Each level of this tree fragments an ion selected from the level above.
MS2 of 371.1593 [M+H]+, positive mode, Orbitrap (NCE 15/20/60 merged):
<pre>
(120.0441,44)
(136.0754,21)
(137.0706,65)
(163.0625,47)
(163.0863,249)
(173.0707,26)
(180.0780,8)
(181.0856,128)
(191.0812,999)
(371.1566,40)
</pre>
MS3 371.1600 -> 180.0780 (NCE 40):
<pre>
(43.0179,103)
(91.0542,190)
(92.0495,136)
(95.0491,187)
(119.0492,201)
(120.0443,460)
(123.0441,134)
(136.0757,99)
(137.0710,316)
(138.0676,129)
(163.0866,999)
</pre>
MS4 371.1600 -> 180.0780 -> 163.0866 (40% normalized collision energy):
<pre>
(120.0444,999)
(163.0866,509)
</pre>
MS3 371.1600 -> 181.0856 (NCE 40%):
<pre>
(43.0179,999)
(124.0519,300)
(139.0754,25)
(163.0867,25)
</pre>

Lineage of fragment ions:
C20H23N2O5+ -(C10H11N2O2)-> C10H12O3+
C20H23N2O5+ -(C10H10N2O2)-> C10H13O3+
FORMULA: C20H22N2O5
SMILES: COc1ccc(C(=O)CCNc2ccc3c(c2)OC(C)C(=O)N3)cc1OC
NAME: 7-{[3-(3,4-dimethoxyphenyl)-3-oxopropyl]amino}-2-methyl-2H-1,4-benzoxazin-3(4H)-one
